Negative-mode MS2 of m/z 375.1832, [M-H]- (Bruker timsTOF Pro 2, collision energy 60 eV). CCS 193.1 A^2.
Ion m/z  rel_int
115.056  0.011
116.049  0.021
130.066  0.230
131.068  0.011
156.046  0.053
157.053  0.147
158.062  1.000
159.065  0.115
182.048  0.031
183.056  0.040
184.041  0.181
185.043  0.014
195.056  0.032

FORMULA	C22H24N4O2
GROUPS	amide; aniline nitrogen; benzene ring; pyridine; piperidine
SMILES	O=C(Cc1cc2ccccc2[nH]c1=O)NCC1CCN(c2ccncc2)CC1
